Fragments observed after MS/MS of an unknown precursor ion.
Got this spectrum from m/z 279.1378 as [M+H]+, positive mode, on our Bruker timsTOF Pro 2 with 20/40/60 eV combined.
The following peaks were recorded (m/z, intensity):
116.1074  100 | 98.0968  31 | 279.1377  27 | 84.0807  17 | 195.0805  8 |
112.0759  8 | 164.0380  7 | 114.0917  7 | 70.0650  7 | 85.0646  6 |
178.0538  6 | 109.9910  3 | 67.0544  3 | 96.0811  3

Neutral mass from [M+H]+: 279.1378 - 1.0073 = 278.1305 Da.
Candidates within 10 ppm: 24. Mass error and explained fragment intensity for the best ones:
C9H16F2N6O2 +0.9 ppm, 98%
C11H22N2O4S +1.8 ppm, 100%
C12H15FN6O +5.0 ppm, 98%
C11H19FN2O5 +9.8 ppm, 88%
Fragments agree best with C11H22N2O4S, which has 2 rings plus double bonds and a +1.8 ppm error.
Explained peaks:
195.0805 C6H15N2O3S+, loss of C5H8O
164.0380 C5H10NO3S+, loss of C6H13NO
116.1074 C6H14NO+, loss of C5H9NO3S
114.0917 C6H12NO+, loss of C5H11NO3S
112.0759 C6H10NO+, loss of C5H13NO3S
98.0968 C6H12N+, loss of C5H11NO4S
85.0646 C5H9O+, loss of C6H14N2O3S
84.0807 C5H10N+, loss of C6H13NO4S
70.0650 C4H8N+, loss of C7H15NO4S
Pieces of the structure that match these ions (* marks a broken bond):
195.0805 *NS(=O)(=O)N1CC(C)OC(C)C1
164.0380 *S(=O)(=O)NCC1CCCO1
116.1074 *N1CC(C)OC(C)C1
114.0917 *N1CC(C)OC(C)C1
We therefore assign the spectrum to S(=O)(=O)(NCC1CCCO1)N1CC(C)OC(C)C1, a compound of formula C11H22N2O4S.
